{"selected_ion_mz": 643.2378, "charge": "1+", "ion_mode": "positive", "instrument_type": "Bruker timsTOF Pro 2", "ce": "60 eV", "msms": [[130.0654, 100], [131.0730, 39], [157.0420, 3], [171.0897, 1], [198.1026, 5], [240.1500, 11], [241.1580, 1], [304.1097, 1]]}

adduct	[2M+H]+
neutral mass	321.1147
precursor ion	C30H39N6O6S2+
formula	C15H19N3O3S
rdbe	8
smiles	CC(C)n1cnc(S(=O)(=O)Nc2ccccc2C=CCO)c1
name	N-[2-(3-hydroxyprop-1-en-1-yl)phenyl]-1-(propan-2-yl)-1H-imidazole-4-sulfonamide
